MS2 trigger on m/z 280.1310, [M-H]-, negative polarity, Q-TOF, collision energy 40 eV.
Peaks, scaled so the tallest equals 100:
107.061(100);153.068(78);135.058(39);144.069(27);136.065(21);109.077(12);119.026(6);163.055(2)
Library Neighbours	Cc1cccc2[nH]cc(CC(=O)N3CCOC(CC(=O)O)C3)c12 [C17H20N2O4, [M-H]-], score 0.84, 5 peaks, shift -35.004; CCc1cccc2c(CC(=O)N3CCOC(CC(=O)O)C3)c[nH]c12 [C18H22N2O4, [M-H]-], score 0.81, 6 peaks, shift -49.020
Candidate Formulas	C13H19N3O4 (+2.6 ppm), C12H24ClNO4 (-3.9 ppm), C13H19F4NO (-7.1 ppm); 17 CHNOPSFCl formulas within 10 ppm
Formula	C13H19N3O4
Fragments	144.069 C6H10NO3-; 136.065 C7H8N2O-; 135.058 C7H7N2O-; 119.026 C6H3N2O-; 109.077 C6H9N2-; 107.061 C6H7N2-
Groups	carboxylic acid, amide, morpholine, pyrazole
Smiles	Cc1n[nH]c(C)c1CC(=O)N1CCOC(CC(=O)O)C1
Name	2-{4-[2-(3,5-dimethyl-1H-pyrazol-4-yl)acetyl]morpholin-2-yl}acetic acid
